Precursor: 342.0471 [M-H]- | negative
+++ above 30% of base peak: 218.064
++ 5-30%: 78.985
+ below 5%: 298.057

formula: C14H17NO5S2
fragments: 298.057 C13H16NO3S2-, 218.064 C12H12NOS-, 78.985 CH3O2S-
neutral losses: CO2 (carbon dioxide) to 298.057
smiles: CS(=O)(=O)c1ccc(CNC(=O)C2(C(=O)O)CC=CCC2)s1
instrument: Orbitrap ID-X
collision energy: NCE 15
